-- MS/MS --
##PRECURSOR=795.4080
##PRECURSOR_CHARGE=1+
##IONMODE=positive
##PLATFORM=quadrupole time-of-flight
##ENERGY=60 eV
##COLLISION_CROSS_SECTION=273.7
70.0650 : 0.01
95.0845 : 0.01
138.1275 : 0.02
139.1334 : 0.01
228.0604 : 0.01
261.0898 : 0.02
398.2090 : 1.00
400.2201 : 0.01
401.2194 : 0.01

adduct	[2M+H]+
neutral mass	397.2002
formula	C22H27N3O4
fragments	398.2090 C22H28N3O4+
rdbe	11
smiles	O=C(Nc1cccc(OCC(=O)N2CCCC3CNCCCC32)c1)c1ccco1
